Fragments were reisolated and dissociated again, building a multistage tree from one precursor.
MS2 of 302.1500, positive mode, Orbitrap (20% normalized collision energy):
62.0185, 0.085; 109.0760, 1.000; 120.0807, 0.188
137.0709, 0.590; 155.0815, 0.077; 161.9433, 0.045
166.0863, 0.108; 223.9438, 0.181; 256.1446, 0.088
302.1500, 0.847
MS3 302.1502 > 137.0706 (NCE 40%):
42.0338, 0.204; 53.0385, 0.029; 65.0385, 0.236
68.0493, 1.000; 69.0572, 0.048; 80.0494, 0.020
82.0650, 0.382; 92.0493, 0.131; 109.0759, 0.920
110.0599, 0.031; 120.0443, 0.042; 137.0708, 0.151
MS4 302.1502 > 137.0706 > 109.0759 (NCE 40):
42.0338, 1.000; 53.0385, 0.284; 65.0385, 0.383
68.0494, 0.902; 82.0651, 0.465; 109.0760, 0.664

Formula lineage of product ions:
C16H20N3O3+ -(C9H11NO2)-> C7H9N2O+ -(CO)-> C6H9N2+
What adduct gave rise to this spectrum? [M+H]+
Neutral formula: C16H19N3O3
Putative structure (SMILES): OC(=O)C(Cc1ccccc1)NC(=O)Cc1c(C)n[nH]c1C
